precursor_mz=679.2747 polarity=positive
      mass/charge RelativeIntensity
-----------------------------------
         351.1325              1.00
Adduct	[2M+Na]+
Formula	C18H20N2O4
Fragments	351.1325 C18H20N2NaO4+
Instrument	Bruker timsTOF Pro 2
Collision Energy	20 eV
Ccs	253.4
